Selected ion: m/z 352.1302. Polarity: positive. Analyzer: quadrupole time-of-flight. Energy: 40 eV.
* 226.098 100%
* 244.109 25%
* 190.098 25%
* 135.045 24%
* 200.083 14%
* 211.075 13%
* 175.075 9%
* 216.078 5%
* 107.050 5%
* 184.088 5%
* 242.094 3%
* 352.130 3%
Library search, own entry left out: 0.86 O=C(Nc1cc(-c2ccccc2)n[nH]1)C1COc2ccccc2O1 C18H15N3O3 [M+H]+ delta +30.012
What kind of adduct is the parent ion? [M+H]+
Anyone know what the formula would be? C19H17N3O4
Exercise: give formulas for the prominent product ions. 244.109 C13H14N3O2+, 226.098 C13H12N3O+, 200.083 C11H10N3O+, 190.098 C10H12N3O+, 135.045 C8H7O2+
From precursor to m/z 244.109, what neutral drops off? C6H4O2
Please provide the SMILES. COc1ccccc1-c1cc(NC(=O)C2COc3ccccc3O2)[nH]n1
